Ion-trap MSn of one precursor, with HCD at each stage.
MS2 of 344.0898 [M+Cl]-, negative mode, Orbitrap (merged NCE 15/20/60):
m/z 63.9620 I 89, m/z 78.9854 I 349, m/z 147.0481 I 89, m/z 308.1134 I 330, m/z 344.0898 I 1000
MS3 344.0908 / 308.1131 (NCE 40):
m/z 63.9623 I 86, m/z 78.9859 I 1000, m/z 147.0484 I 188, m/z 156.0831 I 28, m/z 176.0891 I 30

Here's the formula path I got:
C13H21ClF2NO3S-, minus ClH gives C13H20F2NO3S-
Formula	C13H21F2NO3S
Name	2-(cyclopentanesulfonyl)-N-(4,4-difluorocyclohexyl)acetamide
Smiles	O=C(CS(=O)(=O)C1CCCC1)NC1CCC(F)(F)CC1
